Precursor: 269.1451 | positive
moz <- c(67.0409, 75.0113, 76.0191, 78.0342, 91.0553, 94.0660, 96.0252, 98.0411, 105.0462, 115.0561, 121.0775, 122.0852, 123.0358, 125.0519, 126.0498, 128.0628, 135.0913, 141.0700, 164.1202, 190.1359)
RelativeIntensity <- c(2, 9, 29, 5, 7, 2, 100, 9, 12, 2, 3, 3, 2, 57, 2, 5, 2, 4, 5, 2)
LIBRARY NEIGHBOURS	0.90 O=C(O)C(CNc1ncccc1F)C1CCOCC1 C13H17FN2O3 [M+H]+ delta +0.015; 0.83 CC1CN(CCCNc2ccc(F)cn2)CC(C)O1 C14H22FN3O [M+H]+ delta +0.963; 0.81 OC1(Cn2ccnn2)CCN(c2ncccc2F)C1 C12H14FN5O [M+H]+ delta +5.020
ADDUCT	[M+H-NH3]+
NEUTRAL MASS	285.1641
FORMULA	C17H20FN3
FRAGMENTS	128.0628 C10H8+, 125.0519 C6H6FN2+, 105.0462 C6H5N2+, 98.0411 C5H5FN+, 96.0252 C5H3FN+, 91.0553 C7H7+, 76.0191 C5H2N+, 75.0113 C5HN+
SMILES	NCC1(c2ccccc2)CCN(c2ncccc2F)CC1
INSTRUMENT	Bruker timsTOF Pro 2
COLLISION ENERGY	60 eV
CCS	164.8
